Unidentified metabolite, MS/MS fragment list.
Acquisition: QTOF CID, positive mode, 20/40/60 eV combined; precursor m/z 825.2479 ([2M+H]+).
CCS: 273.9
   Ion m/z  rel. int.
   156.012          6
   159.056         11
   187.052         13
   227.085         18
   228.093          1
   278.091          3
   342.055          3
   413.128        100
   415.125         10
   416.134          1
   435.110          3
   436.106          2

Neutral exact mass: 412.1205
Which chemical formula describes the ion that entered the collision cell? C40H41N8O8S2+
Can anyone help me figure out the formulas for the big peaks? 413.128 C20H21N4O4S+; 227.085 C10H15N2O2S+; 159.056 C9H7N2O+
m/z 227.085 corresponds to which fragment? C10H15N2O2S+
Anyone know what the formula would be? C20H20N4O4S
Sum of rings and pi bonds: 13
Annotated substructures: amide, sulfonamide, benzene ring, pyrrolidine
Putative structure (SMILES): O=C(Cc1n[nH]c(=O)c2ccccc12)Nc1ccc(S(=O)(=O)N2CCCC2)cc1
